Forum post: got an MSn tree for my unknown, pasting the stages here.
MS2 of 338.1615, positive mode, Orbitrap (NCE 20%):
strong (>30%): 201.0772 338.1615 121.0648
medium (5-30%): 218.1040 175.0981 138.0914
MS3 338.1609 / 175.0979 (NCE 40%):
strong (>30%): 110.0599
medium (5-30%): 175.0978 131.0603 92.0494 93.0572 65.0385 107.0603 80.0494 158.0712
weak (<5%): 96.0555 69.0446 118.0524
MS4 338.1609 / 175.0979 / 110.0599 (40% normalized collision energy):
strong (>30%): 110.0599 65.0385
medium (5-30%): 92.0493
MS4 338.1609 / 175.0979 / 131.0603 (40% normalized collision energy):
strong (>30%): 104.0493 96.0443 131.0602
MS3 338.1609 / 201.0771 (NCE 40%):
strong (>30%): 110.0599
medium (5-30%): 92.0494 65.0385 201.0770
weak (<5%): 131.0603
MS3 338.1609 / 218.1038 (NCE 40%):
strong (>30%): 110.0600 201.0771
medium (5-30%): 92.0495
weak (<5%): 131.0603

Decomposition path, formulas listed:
C18H20N5O2+, minus C9H9NO2 gives C9H11N4+, minus CH4N2 gives C8H7N2+
C18H20N5O2+, minus C8H11NO gives C10H9N4O+
C18H20N5O2+, minus C8H8O gives C10H12N5O+
ADDUCT	[M+H]+
FORMULA	C18H19N5O2
SMILES	O=C(NCCc1ccc(O)cc1)Nc1ccn(Cc2ccccn2)n1
